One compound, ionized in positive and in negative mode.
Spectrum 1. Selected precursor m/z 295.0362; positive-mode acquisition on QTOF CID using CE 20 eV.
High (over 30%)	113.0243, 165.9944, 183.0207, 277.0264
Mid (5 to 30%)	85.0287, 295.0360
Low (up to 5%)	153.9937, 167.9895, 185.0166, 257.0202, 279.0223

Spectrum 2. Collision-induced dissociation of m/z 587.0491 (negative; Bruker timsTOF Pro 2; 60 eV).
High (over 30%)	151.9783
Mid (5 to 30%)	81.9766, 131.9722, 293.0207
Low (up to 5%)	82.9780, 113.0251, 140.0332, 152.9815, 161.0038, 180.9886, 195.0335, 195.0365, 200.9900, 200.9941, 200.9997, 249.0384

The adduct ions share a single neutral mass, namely 294.0289 from 295.0362 as [M+H]+, 294.0282 from 587.0491 as [2M-H]-.
Candidate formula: C10H9F3N2O3S. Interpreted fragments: from the [2M-H]- precursor, 151.9783 C4HF3NS-; 131.9722 C4F2NS-. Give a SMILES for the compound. O=C(O)C1CC1C(=O)NCc1nc(C(F)(F)F)cs1.
